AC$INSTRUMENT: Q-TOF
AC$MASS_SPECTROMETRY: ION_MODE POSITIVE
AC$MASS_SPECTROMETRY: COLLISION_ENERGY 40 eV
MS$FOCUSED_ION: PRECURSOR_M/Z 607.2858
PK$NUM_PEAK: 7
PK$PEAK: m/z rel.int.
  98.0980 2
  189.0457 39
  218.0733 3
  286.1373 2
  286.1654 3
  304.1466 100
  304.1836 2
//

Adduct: [2M+H]+
Neutral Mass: 303.1383
Formula: C16H18FN3O2
Precursor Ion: C32H37F2N6O4+
Fragments: 189.0457 C10H6FN2O+
Smiles: CC1CC(O)CCN1C(=O)c1cnn(-c2ccccc2F)c1
Name: (2S,4S)-1-[1-(2-fluorophenyl)-1H-pyrazole-4-carbonyl]-2-methylpiperidin-4-ol
